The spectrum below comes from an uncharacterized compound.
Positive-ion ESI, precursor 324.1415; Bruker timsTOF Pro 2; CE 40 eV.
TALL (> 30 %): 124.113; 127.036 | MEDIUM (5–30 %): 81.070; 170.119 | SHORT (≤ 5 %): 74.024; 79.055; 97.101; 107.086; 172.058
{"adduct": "[M+H]+", "formula": "C17H19F2NO3", "groups": "carboxylic acid; amide; benzene ring; pyrrolidine; aryl fluoride", "name": "1-[2-(2,3-difluorophenyl)acetyl]-octahydro-1H-indole-2-carboxylic acid", "smiles": "O=C(O)C1CC2CCCCC2N1C(=O)Cc1cccc(F)c1F"}
